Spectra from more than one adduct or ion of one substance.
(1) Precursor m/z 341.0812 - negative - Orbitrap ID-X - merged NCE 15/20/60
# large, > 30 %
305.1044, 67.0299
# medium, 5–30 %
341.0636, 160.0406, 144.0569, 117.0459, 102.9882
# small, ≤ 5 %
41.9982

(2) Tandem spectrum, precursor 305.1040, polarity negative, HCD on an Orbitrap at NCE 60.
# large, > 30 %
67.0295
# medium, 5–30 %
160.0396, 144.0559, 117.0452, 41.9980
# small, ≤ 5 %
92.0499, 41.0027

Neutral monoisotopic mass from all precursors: 306.1118 from 341.0812 as [M+Cl]-, 306.1113 from 305.1040 as [M-H]-.
Elemental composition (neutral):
C17H14N4O2
Major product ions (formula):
from the [M+Cl]- precursor, 305.1044 C17H13N4O2-, 160.0406 C9H6NO2-, 144.0569 C8H6N3-, 67.0299 C3H3N2-, 41.9982 CNO-
Best-matching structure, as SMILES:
c1(C(C)=O)cccc(NC(=O)c2ccc(-n3cccn3)nc2)c1
Which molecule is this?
N-(3-acetylphenyl)-6-(1H-pyrazol-1-yl)nicotinamide
